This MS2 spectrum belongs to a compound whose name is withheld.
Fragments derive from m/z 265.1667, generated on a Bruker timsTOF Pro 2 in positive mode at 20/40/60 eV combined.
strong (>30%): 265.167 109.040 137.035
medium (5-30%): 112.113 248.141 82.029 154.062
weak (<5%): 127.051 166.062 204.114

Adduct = [M+H]+
Formula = C13H20N4O2
Smiles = COc1cnc(C(=O)N2CCC(CCN)CC2)nc1
